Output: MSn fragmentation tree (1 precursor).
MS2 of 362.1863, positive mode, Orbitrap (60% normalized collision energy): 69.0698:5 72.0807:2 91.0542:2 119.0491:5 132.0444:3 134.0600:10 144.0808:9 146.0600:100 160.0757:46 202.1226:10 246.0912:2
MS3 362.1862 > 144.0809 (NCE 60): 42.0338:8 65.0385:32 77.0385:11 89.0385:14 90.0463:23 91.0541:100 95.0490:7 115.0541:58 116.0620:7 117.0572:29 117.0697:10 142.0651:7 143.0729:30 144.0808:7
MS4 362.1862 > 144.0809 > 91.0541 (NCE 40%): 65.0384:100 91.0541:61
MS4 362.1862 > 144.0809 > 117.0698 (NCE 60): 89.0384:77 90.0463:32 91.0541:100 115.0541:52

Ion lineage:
C22H24N3O2+ -(C12H14N2O2)-> C10H10N+ -(C3H3N)-> C7H7+
C22H24N3O2+ -(C12H14N2O2)-> C10H10N+ -(CHN)-> C9H9+
adduct: [M+H]+
formula: C22H23N3O2
class: Amino acids, peptides, and analogues
smiles: CC(C)CC(C(=O)Nc1cccc2[nH]ccc12)N1Cc2ccccc2C1=O
